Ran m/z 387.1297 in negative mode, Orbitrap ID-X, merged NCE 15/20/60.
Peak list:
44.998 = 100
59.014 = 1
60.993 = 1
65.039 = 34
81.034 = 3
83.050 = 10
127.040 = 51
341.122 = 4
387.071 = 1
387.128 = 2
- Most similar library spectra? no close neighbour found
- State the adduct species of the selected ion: [M+HCOO]-
- How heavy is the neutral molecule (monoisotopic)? 342.1315
- Which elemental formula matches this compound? C16H22O8
- Identify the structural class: Tricarboxylic acids and derivatives
- Which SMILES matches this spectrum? CC(=O)OC(C)C(C=CC(O)C(O)C1CC=CC(=O)O1)OC(C)=O
- Top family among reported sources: Lamiaceae
